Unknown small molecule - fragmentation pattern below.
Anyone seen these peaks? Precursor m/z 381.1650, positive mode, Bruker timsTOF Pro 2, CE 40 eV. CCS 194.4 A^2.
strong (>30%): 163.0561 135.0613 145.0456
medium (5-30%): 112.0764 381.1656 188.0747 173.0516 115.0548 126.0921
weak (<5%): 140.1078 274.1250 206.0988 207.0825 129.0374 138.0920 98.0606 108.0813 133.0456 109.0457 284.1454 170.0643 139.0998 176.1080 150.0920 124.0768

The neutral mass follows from [M+H]+ as 381.1650 - 1.0073 = 380.1577 Da.
With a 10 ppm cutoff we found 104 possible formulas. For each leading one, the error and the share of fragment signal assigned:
C17H19F3N6O +1.3 ppm, 92%
C14H20F4N6O2 -1.7 ppm, 78%
C19H25FN2O3S +1.9 ppm, 99%
Fragment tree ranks C19H25FN2O3S first (+1.9 ppm, RDBE 8).
Going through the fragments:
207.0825 C12H12FO2+, loss of C7H14N2OS
163.0561 C10H8FO+, loss of C9H18N2O2S
145.0456 C10H6F+, loss of C9H20N2O3S
140.1078 C8H14NO+, loss of C11H12FNO2S
135.0613 C9H8F+, loss of C10H18N2O3S
126.0921 C7H12NO+, loss of C12H14FNO2S
112.0764 C6H10NO+, loss of C13H16FNO2S
Solution: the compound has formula C19H25FN2O3S and SMILES CN=S1(=O)CCC2(CC1)CN(C(=O)C1CC1c1cccc(F)c1)CCO2.
Exact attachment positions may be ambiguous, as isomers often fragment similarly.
